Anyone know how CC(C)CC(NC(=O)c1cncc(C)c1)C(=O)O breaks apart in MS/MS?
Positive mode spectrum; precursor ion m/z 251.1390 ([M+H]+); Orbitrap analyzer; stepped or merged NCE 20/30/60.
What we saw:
m/e | int
----- | -----
70.0650 | 6
92.0494 | 4
93.0572 | 27
94.0650 | 13
110.0599 | 4
120.0443 | 3
120.0681 | 4
121.0759 | 3
122.0600 | 12
137.0709 | 8
148.0631 | 11
149.0709 | 15
161.0709 | 4
205.1336 | 100
207.1493 | 2
251.1390 | 84
